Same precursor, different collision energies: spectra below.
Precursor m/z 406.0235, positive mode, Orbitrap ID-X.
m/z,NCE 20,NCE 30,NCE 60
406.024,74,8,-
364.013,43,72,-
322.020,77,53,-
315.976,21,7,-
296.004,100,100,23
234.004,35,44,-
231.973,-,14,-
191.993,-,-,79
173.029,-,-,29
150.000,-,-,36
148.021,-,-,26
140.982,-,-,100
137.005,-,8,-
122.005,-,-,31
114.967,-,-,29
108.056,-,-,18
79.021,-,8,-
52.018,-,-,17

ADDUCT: [M+H]+
FRAGMENTS: 364.013 C16H14NO3S3+; 322.020 C14H12NO4S2+; 296.004 C12H10NO4S2+; 234.004 C11H8NOS2+; 191.993 C9H6NS2+; 150.000 C7H4NOS+; 122.005 C6H4NS+; 108.056 C7H8O+
FORMULA: C18H15NO4S3
CLASS: Organoheterocyclic compounds > Thienopyridines
SMILES: COc1ccc(S(=O)(=O)c2csc3c2NC(=O)CC3c2ccsc2)cc1
